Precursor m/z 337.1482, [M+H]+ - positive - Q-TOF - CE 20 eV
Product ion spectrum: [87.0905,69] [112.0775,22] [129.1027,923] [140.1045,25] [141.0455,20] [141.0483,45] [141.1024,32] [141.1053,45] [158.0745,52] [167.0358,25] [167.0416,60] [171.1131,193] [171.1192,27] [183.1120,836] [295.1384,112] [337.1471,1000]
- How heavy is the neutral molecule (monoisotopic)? 336.1398
- Write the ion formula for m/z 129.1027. C6H13N2O+
- Predicted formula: C16H18F2N4O2
- Determine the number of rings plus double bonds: 9
- Key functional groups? amide, aniline nitrogen, nitrile, benzene ring, piperazine, aryl fluoride
- What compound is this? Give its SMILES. CC(=O)N1CCN(C(=O)CCNc2c(F)cc(C#N)cc2F)CC1
